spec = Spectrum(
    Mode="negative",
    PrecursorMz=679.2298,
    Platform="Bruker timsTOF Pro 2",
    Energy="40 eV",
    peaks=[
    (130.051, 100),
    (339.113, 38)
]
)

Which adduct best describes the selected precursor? [2M-H]-. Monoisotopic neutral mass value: 340.1190. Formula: C16H21ClN2O4. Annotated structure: CC(C)C(NC(=O)N1CCOC(C(=O)O)C1)c1ccc(Cl)cc1.
